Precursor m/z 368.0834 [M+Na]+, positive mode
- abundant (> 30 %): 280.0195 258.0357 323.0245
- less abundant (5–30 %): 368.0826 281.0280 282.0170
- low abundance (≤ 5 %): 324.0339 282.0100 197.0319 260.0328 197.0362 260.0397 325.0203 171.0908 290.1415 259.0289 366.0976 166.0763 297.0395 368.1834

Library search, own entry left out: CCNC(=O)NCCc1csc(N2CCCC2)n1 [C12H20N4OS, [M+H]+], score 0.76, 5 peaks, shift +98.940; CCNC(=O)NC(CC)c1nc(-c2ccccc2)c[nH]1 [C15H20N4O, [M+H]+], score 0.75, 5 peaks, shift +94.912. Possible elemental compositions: C14H20ClF4NS (+0.2 ppm), C16H18ClF2NO3 (-0.4 ppm), C12H19N5O3S2 (+3.6 ppm), C11H22Cl2FN5S (-4.4 ppm), C17H13F2N3O3 (+4.9 ppm); 82 CHNOPSFCl formulas within 10 ppm. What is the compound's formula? C12H19N5O3S2. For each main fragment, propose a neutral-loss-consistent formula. 323.0245 C10H12N4NaO3S2+; 282.0100 C7H9N5NaO2S2+; 280.0195 C9H11N3NaO2S2+; 258.0357 C9H12N3O2S2+; 197.0362 C6H10N2NaO2S+. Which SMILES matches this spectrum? CCNC(=O)NC(=O)C(C)Sc1nnc(N2CCOCC2)s1. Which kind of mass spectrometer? Bruker timsTOF Pro 2. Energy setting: 20 eV. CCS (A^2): 185.9.
